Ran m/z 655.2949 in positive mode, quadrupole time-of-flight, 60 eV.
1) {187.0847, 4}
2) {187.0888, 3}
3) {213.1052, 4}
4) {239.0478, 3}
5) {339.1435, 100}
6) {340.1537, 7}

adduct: [2M+Na]+
formula: C16H20N4O3
fragments: 339.1435 C16H20N4NaO3+; 187.0847 C9H12N2NaO+
smiles: CCc1n[nH]c(=O)c(CNC(=O)c2cc(C)cc(O)n2)c1CC
